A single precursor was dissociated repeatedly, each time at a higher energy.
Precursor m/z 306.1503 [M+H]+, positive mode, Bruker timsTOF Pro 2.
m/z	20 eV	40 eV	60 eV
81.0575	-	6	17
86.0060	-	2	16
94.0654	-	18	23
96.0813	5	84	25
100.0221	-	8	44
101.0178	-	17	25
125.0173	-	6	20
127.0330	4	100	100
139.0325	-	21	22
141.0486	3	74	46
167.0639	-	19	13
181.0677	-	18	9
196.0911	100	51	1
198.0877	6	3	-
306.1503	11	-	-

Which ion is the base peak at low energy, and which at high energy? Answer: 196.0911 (C9H14N3S+) and 127.0330 (C5H7N2S+), respectively.
FRAGMENTS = 196.0911 C9H14N3S+; 181.0677 C8H11N3S+; 167.0639 C8H11N2S+; 141.0486 C6H9N2S+; 139.0325 C6H7N2S+; 127.0330 C5H7N2S+; 125.0173 C5H5N2S+; 101.0178 C3H5N2S+
FORMULA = C13H19N7S
SMILES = CC1CN(Cc2nnnn2C2CC2)CCN1c1nccs1
